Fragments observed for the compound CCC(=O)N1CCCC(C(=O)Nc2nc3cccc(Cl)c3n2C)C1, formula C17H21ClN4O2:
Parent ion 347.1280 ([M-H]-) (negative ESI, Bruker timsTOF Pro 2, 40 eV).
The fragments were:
abundant: 180.034 [C8H7ClN3-]
less abundant: 98.062 [C5H8NO-]	165.010	291.103 [C14H16ClN4O-]	347.129 [C17H20ClN4O2-]
Collision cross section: 183.8
